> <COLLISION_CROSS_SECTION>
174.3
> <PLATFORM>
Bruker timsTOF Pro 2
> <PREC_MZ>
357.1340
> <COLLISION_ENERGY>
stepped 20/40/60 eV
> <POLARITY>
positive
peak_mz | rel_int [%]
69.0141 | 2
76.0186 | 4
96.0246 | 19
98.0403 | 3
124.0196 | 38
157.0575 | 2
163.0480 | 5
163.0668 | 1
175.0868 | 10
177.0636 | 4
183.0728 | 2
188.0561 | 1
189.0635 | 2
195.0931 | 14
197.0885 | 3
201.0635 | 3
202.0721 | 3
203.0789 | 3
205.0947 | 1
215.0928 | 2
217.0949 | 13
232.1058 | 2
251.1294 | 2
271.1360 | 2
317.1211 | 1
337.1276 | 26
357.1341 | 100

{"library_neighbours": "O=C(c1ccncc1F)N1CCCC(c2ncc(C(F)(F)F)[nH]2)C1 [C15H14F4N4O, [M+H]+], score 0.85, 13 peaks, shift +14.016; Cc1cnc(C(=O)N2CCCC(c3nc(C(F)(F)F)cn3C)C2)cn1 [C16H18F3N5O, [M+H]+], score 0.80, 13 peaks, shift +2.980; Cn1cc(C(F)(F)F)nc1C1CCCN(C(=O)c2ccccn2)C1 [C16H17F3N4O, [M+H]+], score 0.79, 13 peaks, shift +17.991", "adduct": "[M+H]+", "formula": "C16H16F4N4O", "fragments": "337.1276 C16H16F3N4O+; 217.0949 C10H12F3N2+; 195.0931 C10H12FN2O+; 124.0196 C6H3FNO+; 96.0246 C5H3FN+", "neutral_losses": "FH (hydrogen fluoride) to 337.1276", "rdbe": "9", "groups": "amide; pyridine; piperidine; imidazole; trifluoromethyl; aryl fluoride", "smiles": "c1(F)cnccc1C(=O)N1CCCC(c2nc(C(F)(F)F)cn2C)C1"}
